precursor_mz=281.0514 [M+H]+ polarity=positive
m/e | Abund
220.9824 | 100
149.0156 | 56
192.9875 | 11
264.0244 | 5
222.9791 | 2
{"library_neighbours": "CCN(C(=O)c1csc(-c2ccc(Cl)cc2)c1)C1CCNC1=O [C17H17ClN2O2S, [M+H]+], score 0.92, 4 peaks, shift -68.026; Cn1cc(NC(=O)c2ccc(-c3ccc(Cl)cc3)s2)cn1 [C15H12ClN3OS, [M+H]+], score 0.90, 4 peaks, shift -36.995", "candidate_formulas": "C8H16ClF2O4P (-0.6 ppm), C13H13ClN2OS (+1.5 ppm), C18H10ClF (-4.9 ppm), C8H15F3O3S2 (+9.5 ppm); 53 CHNOPSFCl formulas within 10 ppm", "formula": "C13H13ClN2OS", "precursor_ion": "C13H14ClN2OS+", "smiles": "NCCNC(=O)c1ccc(-c2ccc(Cl)cc2)s1", "instrument": "Bruker timsTOF Pro 2", "collision_energy": "40 eV"}
